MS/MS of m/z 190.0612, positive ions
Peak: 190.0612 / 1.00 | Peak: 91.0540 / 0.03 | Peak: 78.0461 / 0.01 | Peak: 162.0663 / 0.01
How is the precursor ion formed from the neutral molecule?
[M+H]+
Enter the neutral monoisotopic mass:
189.0538
Which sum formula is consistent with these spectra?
C9H7N3O2
Best-matching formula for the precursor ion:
C9H8N3O2+
Structure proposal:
O=C(O)c1cccc(-n2ccnn2)c1
Instrument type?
Orbitrap ID-X
Collision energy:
NCE 20%
